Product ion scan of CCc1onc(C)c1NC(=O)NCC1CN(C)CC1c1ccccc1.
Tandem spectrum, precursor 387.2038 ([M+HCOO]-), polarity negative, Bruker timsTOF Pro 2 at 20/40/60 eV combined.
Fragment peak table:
weak [<5%]: 84.045 [C4H6NO-] | medium [5-30%]: 125.071 [C6H9N2O-], 271.132, 312.159 | strong [>30%]: 300.171 [C17H22N3O2-], 341.198 [C19H25N4O2-]
